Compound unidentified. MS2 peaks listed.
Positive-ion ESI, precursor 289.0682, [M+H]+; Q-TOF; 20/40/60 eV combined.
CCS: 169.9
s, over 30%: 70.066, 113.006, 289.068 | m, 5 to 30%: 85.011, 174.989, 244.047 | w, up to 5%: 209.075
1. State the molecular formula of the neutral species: C11H16N2O3S2
2. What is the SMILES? CS(=O)(=O)c1ccc(CNC(=O)C2CCCN2)s1
3. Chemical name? N-[(5-methanesulfonylthiophen-2-yl)methyl]pyrrolidine-2-carboxamide
